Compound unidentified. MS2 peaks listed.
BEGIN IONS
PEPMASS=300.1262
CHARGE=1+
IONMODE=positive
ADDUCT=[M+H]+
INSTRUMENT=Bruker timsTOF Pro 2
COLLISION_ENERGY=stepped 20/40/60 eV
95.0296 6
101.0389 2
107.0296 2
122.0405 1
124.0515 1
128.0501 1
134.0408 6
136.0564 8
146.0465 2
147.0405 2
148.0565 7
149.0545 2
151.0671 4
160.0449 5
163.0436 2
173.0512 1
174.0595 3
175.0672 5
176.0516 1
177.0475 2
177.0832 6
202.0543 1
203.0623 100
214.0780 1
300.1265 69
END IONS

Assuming [M+H]+, what neutral mass results? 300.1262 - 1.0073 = 299.1189 Da.
30 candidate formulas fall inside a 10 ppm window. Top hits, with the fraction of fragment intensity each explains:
C14H21NO4S -0.7 ppm, 86%
C7H16ClF2N9 +1.3 ppm, 89%
C9H22ClN5O2S +2.2 ppm, 84%
C15H14FN5O +2.3 ppm, 95%
C8H22N5O3PS +2.8 ppm, 88%
Of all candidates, C15H14FN5O explains the product ions best (+2.3 ppm, RDBE 11).
The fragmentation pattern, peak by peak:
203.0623 C11H8FN2O+, loss of C4H7N3
177.0832 C10H10FN2+, loss of C5H5N3O
175.0672 C10H8FN2+, loss of C5H7N3O
174.0595 C10H7FN2+, loss of C5H8N3O
160.0449 C9H5FN2+, loss of C6H10N3O
95.0296 C6H4F+, loss of C9H11N5O
Assign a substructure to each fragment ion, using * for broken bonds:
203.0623 *C(=O)c1cnn(-c2ccc(F)cc2)c1C
177.0832 *c1cnn(-c2ccc(F)cc2)c1C
175.0672 *c1cnn(-c2ccc(F)cc2)c1C
174.0595 *c1cnn(-c2ccc(F)cc2)c1C
Formula C15H14FN5O - structure Cc1c(C(=O)Nc2cnn(C)c2)cnn1-c1ccc(F)cc1.
